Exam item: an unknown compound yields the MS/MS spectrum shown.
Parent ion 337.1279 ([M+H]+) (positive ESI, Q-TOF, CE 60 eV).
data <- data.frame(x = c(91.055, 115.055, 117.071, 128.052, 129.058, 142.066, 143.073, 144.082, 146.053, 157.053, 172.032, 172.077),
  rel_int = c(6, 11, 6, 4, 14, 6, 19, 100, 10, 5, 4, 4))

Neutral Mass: 336.1198
Precursor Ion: C16H16F3N4O+
Fragments: 172.077 C11H10NO+, 172.032 C6H4F2N3O+, 146.053 C5H6F2N3+
Formula: C16H15F3N4O
Rdbe: 10
Groups: amide; benzene ring; indole; pyrazole; trifluoromethyl
Smiles: Cc1c(C(F)(F)F)n[nH]c1NC(=O)Cc1c[nH]c2cccc(C)c12
Name: 2-(4-methyl-1H-indol-3-yl)-N-[4-methyl-3-(trifluoromethyl)-1H-pyrazol-5-yl]acetamide
